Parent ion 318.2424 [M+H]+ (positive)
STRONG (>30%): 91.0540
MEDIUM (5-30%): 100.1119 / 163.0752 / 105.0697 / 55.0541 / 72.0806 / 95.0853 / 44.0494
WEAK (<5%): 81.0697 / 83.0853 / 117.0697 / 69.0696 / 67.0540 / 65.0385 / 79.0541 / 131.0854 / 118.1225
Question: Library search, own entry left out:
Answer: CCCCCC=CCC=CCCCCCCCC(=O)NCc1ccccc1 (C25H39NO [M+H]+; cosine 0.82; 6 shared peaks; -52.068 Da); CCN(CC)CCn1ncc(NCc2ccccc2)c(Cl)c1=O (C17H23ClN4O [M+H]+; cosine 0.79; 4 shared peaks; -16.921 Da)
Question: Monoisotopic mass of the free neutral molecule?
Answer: 317.2355
Question: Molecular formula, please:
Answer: C20H31NO2
Question: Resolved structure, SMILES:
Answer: CCN(CC)CCOC(=O)C(c1ccccc1)C1CCCCC1
Question: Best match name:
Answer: drofenine
Question: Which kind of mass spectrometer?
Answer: Orbitrap ID-X
Question: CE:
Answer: NCE 60
